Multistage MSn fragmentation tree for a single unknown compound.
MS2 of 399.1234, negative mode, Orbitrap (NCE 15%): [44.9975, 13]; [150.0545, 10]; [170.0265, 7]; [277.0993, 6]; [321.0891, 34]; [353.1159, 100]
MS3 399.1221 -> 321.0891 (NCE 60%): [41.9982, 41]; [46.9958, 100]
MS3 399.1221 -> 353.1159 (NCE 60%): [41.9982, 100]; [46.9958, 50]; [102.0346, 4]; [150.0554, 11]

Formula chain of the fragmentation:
C17H23N2O7S- -(CH2O2)-> C16H21N2O5S-
Question: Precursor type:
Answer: [M+HCOO]-
Question: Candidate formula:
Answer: C16H22N2O5S
Question: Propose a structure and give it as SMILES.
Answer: COC(=O)C(CCSC)NC(=O)CNC(=O)c1ccc(OC)cc1
